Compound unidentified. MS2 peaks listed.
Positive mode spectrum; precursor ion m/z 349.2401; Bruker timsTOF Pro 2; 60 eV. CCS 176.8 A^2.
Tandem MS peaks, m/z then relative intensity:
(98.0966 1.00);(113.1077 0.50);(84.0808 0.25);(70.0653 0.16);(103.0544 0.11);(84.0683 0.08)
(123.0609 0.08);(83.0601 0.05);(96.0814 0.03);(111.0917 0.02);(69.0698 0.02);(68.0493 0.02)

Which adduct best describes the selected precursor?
[M+H]+
Fragment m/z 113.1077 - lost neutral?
C13H17FN2O
Formula:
C19H29FN4O
Which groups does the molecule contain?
tertiary amine, urea, benzene ring, piperazine, pyrrolidine, aryl fluoride
Deduced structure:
O=C(NCCc1ccc(F)cc1)N1CCN(CCN2CCCC2)CC1
